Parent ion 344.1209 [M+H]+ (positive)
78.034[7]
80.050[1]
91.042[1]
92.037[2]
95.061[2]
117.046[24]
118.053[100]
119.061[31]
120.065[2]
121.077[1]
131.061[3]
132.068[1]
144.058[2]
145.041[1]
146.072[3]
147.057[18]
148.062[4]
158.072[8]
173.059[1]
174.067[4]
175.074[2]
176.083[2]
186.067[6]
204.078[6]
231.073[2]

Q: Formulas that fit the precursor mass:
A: C18H15F2N3O2 (+1.1 ppm), C12H17N5O7 (+2.4 ppm), C13H15F6N3O (+4.9 ppm), C11H21NO11 (+6.3 ppm); 70 CHNOPSFCl formulas within 10 ppm
Q: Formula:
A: C18H15F2N3O2
Q: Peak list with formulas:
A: 204.078 C10H10N3O2+, 174.067 C9H8N3O+, 119.061 C7H7N2+
Q: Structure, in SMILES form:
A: O=C(c1ccc2nccn2c1)N1CC(O)CC1c1ccc(F)c(F)c1
Q: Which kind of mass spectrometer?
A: Bruker timsTOF Pro 2
Q: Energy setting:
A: 60 eV
Q: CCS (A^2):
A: 175.8
